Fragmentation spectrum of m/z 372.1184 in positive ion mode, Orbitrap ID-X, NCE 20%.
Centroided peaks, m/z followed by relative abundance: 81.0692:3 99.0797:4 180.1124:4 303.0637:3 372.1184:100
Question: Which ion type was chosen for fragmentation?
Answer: [M+H]+
Question: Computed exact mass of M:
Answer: 371.1115
Question: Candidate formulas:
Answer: C12H18FN9S2 (+0.2 ppm), C16H19F2N3O3S (-1.1 ppm), C12H22ClF4NO5 (-3.1 ppm), C18H20ClF2NO3 (+3.1 ppm), C16H22ClF4NS (+3.7 ppm); 57 CHNOPSFCl formulas within 5 ppm
Question: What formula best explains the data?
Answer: C16H19F2N3O3S
Question: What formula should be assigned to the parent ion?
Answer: C16H20F2N3O3S+
Question: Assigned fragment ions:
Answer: 180.1124 C9H14N3O+
Question: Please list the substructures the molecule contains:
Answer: sulfonamide; benzene ring; pyrazole; aryl fluoride
Question: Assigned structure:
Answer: O=S(=O)(Cc1cc(F)ccc1F)Nc1cnn(CC2CCCCO2)c1
